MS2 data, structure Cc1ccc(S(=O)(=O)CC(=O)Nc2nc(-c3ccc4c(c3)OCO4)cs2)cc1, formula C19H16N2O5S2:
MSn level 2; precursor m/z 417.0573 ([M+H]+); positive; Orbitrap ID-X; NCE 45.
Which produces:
m/e: 91.0543; 109.0648; 119.0603; 139.0213; 155.0161; 163.0326; 191.0274; 220.0304; 221.0382; 244.0304; 247.0175
Intensity: 3; 4; 7; 2; 12; 5; 7; 33; 100; 2; 7
ann: C7H7+; -; -; C7H7OS+; C7H7O2S+; C8H7N2S+; C9H7N2OS+; -; C10H9N2O2S+; -; C11H7N2O3S+
